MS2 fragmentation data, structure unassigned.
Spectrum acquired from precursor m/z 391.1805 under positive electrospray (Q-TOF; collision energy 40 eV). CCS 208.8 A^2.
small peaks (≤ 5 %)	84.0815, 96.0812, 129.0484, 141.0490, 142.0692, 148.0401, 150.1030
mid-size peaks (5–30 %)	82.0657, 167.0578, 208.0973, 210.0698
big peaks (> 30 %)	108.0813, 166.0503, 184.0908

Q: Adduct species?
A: [M+H]+
Q: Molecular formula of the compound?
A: C19H26N4O3S
Q: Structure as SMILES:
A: Cc1[nH]c(C(=O)Nc2ncc(C3CCNCC3)s2)c(C)c1C(=O)OC(C)C
